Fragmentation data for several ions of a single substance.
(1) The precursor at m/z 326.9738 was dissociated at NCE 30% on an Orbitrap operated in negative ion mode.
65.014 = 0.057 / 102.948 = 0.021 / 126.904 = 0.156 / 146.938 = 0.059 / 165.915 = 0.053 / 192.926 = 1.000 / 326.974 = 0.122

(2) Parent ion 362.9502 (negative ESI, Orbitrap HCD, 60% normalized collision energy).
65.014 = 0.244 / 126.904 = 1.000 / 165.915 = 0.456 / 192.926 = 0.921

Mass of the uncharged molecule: 327.9811 from 326.9738 as [M-H]-, 327.9808 from 362.9502 as [M+Cl]-.
Provide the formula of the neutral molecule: C10H9IN4O. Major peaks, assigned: from the [M-H]- precursor, 192.926 C3H2IN2-; 126.904 I-; 65.014 C3HN2-. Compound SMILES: O=C(NCc1ccccn1)c1[nH]ncc1I.
